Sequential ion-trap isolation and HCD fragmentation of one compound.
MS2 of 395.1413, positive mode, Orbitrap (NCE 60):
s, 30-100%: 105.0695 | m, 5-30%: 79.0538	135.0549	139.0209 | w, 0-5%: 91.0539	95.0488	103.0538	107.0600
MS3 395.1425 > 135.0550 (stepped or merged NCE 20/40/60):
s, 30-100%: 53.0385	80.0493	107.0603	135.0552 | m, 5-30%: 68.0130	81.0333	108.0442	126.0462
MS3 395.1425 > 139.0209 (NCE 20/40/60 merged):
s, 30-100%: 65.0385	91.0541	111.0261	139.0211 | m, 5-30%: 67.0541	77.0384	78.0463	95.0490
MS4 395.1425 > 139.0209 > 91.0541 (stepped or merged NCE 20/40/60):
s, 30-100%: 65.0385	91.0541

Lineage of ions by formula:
C22H23N2O3S+ -(C15H16O2S)-> C7H7N2O+
C22H23N2O3S+ -(C15H16N2O2)-> C7H7OS+ -(OS)-> C7H7+
Q: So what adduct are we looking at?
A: [M+H]+
Q: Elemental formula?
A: C22H22N2O3S
Q: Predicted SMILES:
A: Cc1ccc(COc2cccc(C=NNS(=O)(=O)c3ccc(C)cc3)c2)cc1
